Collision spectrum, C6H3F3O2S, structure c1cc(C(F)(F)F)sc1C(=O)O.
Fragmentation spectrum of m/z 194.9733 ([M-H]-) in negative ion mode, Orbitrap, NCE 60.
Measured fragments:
mass: [56.9800,68.9953,80.9800,110.9708,116.9956,130.9770,150.9833]
h: [100,3,18,15,2,10,7]
annotation: [null,"CF3-","C4HS-","C5FS-",null,"C5HF2S-","C5H2F3S-"]
